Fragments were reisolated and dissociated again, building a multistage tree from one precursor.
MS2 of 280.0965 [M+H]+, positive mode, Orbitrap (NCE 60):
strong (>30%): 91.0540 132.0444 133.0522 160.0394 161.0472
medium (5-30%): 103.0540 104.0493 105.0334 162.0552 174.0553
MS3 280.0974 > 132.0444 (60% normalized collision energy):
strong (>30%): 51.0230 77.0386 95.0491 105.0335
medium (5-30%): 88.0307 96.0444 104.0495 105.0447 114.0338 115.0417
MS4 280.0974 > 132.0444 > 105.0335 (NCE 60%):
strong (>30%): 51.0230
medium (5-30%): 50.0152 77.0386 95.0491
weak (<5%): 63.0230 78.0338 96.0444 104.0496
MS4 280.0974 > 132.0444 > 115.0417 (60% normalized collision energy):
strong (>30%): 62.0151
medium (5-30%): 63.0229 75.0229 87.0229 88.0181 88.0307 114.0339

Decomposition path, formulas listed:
C17H14NO3+ -(C9H8O2)-> C8H6NO+ -(CHN)-> C7H5O+
C17H14NO3+ -(C9H8O2)-> C8H6NO+ -(HO)-> C8H5N+
formula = C17H13NO3
class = Organic oxygen compounds > Organooxygen compounds > Carbonyl compounds
smiles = O=C(COc1cccc2c(=O)[nH]ccc12)c1ccccc1
